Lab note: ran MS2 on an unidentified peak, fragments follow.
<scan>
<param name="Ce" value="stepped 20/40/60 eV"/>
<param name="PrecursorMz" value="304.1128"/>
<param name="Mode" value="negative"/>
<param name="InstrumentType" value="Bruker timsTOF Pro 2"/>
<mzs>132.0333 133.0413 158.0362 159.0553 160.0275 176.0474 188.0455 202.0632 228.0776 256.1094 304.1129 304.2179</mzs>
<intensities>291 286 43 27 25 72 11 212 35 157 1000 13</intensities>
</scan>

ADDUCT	[M-H]-
NEUTRAL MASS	305.1198
PRECURSOR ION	C15H18N3O2S-
FRAGMENTS	202.0632 C10H8N3O2-; 133.0413 C7H5N2O-; 132.0333 C7H4N2O-
FORMULA	C15H19N3O2S
RDBE	8
GROUPS	amide; thioether; benzene ring; imidazole
NAME	N-[3-(methylsulfanyl)cyclohexyl]-2-oxo-2,3-dihydro-1H-1,3-benzodiazole-5-carboxamide
SMILES	c1(C(=O)NC2CCCC(SC)C2)ccc2[nH]c(=O)[nH]c2c1
